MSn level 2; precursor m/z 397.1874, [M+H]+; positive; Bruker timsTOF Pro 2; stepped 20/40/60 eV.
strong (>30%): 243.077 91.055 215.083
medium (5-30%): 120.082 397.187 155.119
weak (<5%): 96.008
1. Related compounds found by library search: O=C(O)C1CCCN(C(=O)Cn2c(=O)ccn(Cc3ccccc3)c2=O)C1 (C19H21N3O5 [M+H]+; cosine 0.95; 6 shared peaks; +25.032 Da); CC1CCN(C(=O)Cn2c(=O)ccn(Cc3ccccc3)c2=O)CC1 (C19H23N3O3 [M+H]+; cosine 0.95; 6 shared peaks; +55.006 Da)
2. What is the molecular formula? C21H24N4O4
3. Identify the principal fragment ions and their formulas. 243.077 C13H11N2O3+; 215.083 C12H11N2O2+; 155.119 C8H15N2O+; 120.082 C8H10N+; 96.008 C4H2NO2+; 91.055 C7H7+
4. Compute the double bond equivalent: 12
5. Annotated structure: C12CCCN(C(=O)Cn3c(=O)ccn(Cc4ccccc4)c3=O)C1CN(C)C2=O
